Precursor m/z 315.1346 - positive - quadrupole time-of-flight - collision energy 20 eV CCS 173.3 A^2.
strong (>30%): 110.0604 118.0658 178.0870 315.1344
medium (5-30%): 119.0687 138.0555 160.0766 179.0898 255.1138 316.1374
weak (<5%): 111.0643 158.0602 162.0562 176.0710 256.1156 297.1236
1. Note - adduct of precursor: [M+H]+
2. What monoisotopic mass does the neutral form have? 314.1267
3. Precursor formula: C17H19N2O4+
4. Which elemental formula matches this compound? C17H18N2O4
5. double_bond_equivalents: 10
6. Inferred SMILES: Cc1noc(C)c1CC(=O)N1CC(CC(=O)O)c2ccccc21
